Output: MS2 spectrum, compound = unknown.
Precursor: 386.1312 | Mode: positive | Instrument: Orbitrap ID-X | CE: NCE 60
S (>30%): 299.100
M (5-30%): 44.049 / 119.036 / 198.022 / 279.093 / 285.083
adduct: [M+H]+
fragments: 299.100 C17H13F2N2O+; 285.083 C16H11F2N2O+; 279.093 C17H12FN2O+
formula: C20H17F2N3O3
groups: carboxylic acid; secondary amine; aniline nitrogen; benzene ring; pyridine; piperazine; aryl fluoride
smiles: O=C(O)c1cn(-c2ccc(F)cc2)c2cc(N3CCNCC3)c(F)cc2c1=O
name: Sarafloxacin
